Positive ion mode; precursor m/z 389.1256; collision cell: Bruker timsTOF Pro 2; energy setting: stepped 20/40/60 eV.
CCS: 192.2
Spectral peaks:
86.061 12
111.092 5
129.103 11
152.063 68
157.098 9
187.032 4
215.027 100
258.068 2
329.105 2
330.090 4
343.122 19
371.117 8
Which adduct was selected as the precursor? [M+H]+
Monoisotopic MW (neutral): 388.1190
Which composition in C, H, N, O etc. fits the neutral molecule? C20H21ClN2O4
What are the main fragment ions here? 343.122 C19H20ClN2O2+; 215.027 C13H8ClO+; 152.063 C12H8+; 129.103 C6H13N2O+; 86.061 C4H8NO+
Which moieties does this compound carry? carboxylic acid, amide, benzene ring, aryl chloride
Structure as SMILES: CC(=O)NCCN(C(=O)c1cc(-c2ccccc2)ccc1Cl)C(C)C(=O)O
